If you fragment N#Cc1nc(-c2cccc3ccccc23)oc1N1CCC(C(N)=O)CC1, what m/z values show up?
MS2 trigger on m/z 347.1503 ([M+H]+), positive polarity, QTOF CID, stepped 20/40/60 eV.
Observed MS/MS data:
# dominant
127.055; 155.050; 347.151
# intermediate
166.066; 191.061; 192.069; 193.076; 219.055; 220.095; 274.134; 302.129; 319.155; 330.124
# minor
82.066; 139.055; 219.090; 232.087; 248.083; 257.107; 346.142
